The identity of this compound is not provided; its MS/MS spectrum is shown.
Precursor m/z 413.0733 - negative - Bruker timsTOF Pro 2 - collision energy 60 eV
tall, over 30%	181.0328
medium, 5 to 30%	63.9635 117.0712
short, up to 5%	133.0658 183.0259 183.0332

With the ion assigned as [M-H]-, the free molecule has mass 413.0733 + 1.0073 = 414.0806.
formula_candidates=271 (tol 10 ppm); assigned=C21H19ClN2O3S; error=+0.2 ppm; rdbe=13
Can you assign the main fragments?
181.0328 C9H9O2S-, loss of C12H9ClN2O
117.0712 C9H9-, loss of C12H9ClN2O3S
63.9635 O2S-, loss of C21H18ClN2O
Fragment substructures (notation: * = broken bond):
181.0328 *S(=O)(=O)c1ccc2c(c1)CCC2
117.0712 *c1ccc2c(c1)CCC2
Assigned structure S(=O)(=O)(Nc1ccc(=O)n(Cc2ccccc2Cl)c1)c1ccc2c(c1)CCC2; molecular formula C21H19ClN2O3S.
